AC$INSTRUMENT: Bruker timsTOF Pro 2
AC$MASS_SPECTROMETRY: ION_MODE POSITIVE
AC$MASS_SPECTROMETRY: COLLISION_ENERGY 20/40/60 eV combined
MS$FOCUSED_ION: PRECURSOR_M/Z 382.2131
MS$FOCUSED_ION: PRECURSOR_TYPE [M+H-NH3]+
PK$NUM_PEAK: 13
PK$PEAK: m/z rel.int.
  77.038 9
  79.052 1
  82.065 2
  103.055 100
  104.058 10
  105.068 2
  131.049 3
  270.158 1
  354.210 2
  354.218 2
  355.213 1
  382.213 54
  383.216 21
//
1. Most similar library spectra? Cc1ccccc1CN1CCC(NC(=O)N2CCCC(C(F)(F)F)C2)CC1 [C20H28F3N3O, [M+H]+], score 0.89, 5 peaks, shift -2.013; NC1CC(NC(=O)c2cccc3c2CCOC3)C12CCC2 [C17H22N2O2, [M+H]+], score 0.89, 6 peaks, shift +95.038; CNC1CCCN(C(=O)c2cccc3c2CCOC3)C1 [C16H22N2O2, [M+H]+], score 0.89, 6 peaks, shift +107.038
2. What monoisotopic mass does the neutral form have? 398.2318
3. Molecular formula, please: C22H30N4O3
4. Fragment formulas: 131.049 C9H7O+, 103.055 C8H7+, 77.038 C6H5+
5. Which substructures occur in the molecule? amide; primary amine; benzene ring; piperidine
6. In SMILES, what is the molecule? C(C)(N)(C(=O)N1CCC(Cc2nc(C3CCOCC3)no2)CC1)c1ccccc1
